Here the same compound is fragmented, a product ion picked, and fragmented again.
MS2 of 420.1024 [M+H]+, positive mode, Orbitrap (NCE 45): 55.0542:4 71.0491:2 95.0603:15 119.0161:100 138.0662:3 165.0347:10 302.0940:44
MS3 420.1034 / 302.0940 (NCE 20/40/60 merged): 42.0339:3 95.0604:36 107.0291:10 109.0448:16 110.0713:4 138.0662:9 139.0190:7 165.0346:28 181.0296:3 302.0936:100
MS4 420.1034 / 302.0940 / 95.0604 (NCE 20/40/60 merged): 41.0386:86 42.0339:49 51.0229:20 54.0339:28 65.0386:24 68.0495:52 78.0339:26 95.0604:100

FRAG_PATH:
C19H19FN3O5S+, minus C4H6O2S gives C15H13FN3O3+, minus C10H6FNO3 gives C5H7N2+
{"formula": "C19H18FN3O5S", "smiles": "Cc1nn(C2CCS(=O)(=O)C2)c(C)c1NC(=O)c1cc(=O)c2ccc(F)cc2o1"}
